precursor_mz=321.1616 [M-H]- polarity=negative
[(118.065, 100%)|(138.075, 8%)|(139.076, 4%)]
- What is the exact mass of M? 322.1693
- What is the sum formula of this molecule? C17H23FN2O3
- RDBE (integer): 7
- Substructure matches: carboxylic acid; amide; aniline nitrogen; benzene ring; aryl fluoride
- Output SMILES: CN(C)c1ccc(C(=O)NC2(CC(=O)O)CCCCC2)c(F)c1
- MS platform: Bruker timsTOF Pro 2
- Which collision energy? 60 eV
- Collision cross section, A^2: 186.1
